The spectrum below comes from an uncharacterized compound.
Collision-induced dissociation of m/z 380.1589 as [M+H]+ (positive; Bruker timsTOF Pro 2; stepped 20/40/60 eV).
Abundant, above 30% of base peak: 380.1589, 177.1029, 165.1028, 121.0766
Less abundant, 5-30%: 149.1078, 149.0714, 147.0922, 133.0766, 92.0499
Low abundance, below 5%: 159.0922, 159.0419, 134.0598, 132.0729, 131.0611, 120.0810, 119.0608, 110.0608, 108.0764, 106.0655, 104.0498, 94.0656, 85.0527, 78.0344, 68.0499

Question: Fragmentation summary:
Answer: 149.1078 C9H13N2+; 149.0714 C8H9N2O+; 147.0922 C9H11N2+; 121.0766 C7H9N2+; 92.0499 C6H6N+
Question: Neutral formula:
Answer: C19H20F3N3O2
Question: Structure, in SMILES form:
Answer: O=C(Cc1cccc(C(F)(F)F)c1)NCc1cccnc1N1CCOCC1
